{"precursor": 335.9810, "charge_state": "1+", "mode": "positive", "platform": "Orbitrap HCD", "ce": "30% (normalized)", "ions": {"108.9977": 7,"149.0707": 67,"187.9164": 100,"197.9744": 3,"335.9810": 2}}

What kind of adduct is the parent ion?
[M+H]+
What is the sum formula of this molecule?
C13H10BrN3OS
Present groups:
nitrile; pyridine; thiophene; aryl bromide
Write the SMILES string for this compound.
Cc1cc(C)n(N=Cc2ccc(Br)s2)c(=O)c1C#N
